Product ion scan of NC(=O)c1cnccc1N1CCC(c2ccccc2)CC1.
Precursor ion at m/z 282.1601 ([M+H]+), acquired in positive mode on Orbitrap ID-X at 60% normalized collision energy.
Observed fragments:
strong (>30%): 80.0493 [C5H6N+] 123.0551 [C6H7N2O+]
medium (5-30%): 56.0494 [C3H6N+] 68.0493 [C4H6N+] 78.0337 [C5H4N+] 91.0541 [C7H7+] 94.0524 [C5H6N2+] 95.0602 [C5H7N2+] 96.0443 107.0602 [C6H7N2+] 115.0541 [C9H7+] 117.0698 [C9H9+] 121.0395 [C6H5N2O+] 133.0759 [C8H9N2+] 147.0552 [C8H7N2O+] 150.0661 [C7H8N3O+] 239.1544 [C16H19N2+] 255.1492 265.1336 [C17H17N2O+] 282.1603 [C17H20N3O+]
